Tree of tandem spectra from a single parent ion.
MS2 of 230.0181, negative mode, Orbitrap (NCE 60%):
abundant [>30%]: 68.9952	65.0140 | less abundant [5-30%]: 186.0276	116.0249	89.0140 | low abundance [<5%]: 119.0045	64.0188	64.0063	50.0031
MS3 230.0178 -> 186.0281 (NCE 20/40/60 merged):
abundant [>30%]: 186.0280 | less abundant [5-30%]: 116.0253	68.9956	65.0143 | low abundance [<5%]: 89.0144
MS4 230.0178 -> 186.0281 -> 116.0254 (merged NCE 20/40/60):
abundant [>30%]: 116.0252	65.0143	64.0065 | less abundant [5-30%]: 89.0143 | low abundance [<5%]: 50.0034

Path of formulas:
C8H3F3N3O2- -(CO2)-> C7H3F3N3- -(CHF3)-> C6H2N3-
What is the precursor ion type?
[M-H]-
Identify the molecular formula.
C8H4F3N3O2
Write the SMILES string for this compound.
O=C(O)c1cc2nccc(C(F)(F)F)n2n1
Compound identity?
7-(trifluoromethyl)pyrazolo[1,5-a]pyrimidine-2-carboxylic acid
